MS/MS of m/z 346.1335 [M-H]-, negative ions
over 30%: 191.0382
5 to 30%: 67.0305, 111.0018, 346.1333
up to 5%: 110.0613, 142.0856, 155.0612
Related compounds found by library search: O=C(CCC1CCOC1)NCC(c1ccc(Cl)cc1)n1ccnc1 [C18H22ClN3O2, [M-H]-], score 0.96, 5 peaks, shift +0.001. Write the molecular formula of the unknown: C18H22ClN3O2. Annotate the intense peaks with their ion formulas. 191.0382 C10H8ClN2-, 111.0018 C6H4Cl-, 67.0305 C3H3N2-. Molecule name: N-[2-(4-chlorophenyl)-2-(1H-imidazol-1-yl)ethyl]-1-methoxycyclopentane-1-carboxamide. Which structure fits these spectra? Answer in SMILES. COC1(C(=O)NCC(c2ccc(Cl)cc2)n2ccnc2)CCCC1. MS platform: Bruker timsTOF Pro 2. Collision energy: stepped 20/40/60 eV. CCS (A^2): 184.2.
